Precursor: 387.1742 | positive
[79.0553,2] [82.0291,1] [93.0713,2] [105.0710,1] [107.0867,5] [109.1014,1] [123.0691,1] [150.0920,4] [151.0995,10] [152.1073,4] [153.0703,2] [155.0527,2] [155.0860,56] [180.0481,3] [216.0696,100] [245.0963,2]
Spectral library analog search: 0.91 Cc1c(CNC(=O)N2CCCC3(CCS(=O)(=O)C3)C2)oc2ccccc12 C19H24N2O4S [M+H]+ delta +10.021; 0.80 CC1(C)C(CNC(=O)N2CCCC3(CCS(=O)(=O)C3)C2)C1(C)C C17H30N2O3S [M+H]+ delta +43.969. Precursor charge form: [M+H]+. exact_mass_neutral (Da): 386.1664. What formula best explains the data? C21H26N2O3S. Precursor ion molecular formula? C21H27N2O3S+. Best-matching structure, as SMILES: Cc1ccc(CNC(=O)N2CCCC3(CCS(=O)(=O)C3)C2)c2ccccc12. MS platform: Bruker timsTOF Pro 2. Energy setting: 40 eV. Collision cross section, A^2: 255.8.
